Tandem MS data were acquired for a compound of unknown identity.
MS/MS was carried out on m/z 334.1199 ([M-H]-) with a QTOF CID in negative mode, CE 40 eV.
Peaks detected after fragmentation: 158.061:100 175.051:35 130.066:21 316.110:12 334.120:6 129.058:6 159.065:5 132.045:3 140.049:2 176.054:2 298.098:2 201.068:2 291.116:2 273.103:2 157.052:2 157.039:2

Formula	C19H17N3O3
Smiles	c1(-c2ccco2)ccc(C(=O)Nc2cccc(C(N)=O)c2C)c(C)n1
Name	N-(3-carbamoyl-2-methylphenyl)-6-(furan-2-yl)-2-methylpyridine-3-carboxamide
